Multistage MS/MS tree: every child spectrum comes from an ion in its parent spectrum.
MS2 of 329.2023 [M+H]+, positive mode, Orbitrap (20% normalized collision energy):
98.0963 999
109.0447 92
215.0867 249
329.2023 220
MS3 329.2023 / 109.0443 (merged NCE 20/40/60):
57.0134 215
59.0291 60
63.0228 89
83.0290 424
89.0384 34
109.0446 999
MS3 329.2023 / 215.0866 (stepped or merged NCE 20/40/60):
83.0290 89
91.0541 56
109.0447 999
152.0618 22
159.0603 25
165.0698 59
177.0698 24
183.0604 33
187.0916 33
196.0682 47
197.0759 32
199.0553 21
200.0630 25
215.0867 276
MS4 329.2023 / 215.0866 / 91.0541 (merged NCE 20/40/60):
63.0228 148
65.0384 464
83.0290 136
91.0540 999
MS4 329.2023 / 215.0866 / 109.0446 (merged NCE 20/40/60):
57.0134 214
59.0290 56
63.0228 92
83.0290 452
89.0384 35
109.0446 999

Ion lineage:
C20H26FN2O+, minus C13H20N2O gives C7H6F+
C20H26FN2O+, minus C6H14N2 gives C14H12FO+, minus C7H5FO gives C7H7+
C20H26FN2O+, minus C6H14N2 gives C14H12FO+, minus C7H6O gives C7H6F+
formula	C20H25FN2O
smiles	Fc1ccccc1COc1ccccc1CNCC1CCNCC1
